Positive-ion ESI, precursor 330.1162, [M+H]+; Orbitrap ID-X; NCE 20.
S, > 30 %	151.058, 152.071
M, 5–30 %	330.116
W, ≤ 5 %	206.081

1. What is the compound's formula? C18H19NO3S
2. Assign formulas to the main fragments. 152.071 C8H10NO2+; 151.058 C9H11S+
3. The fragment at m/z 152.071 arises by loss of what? C10H10OS
4. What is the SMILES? c1(NC(=O)C(C)Sc2ccc(C)cc2)ccc2c(c1)OCCO2
